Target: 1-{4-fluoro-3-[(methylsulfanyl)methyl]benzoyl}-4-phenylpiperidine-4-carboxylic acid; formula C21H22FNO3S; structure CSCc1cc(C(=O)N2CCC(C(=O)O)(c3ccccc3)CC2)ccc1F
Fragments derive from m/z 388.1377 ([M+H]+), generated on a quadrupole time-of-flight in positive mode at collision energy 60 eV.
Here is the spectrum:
(136.0323 1.00) (108.0373 0.85) (183.0281 0.38) (137.0398 0.34) (107.0296 0.34) (109.0448 0.28) (140.0093 0.06) (83.0298 0.05) (135.0264 0.05) (91.0549 0.04) (164.0510 0.04) (155.0328 0.03).
